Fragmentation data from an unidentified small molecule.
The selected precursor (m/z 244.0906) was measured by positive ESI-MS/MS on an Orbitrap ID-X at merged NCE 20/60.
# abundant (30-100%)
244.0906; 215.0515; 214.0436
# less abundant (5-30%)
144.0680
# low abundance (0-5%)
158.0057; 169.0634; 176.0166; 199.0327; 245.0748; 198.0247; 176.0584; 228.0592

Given [M+H]+, one obtains M = 244.0906 - 1.0073 = 243.0833 Da.
5 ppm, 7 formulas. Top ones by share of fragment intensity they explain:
C7H12F3N3O3 +1.0 ppm, 81%
C13H13N3S +1.3 ppm, 91%
C12H15ClFNO +2.9 ppm, 81%
C13H13N3S is favoured by the fragmentation data (+1.3 ppm; RDBE 9).
Explained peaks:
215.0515 C11H9N3S+, loss of C2H5
214.0436 C11H8N3S+, loss of C2H6
Annotated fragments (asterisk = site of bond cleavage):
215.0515 *Cc1nc2c(N)nc3ccccc3c2s1
214.0436 *Cc1nc2c(N)nc3ccccc3c2s1
The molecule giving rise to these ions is CCCc1nc2c(N)nc3ccccc3c2s1 (C13H13N3S).
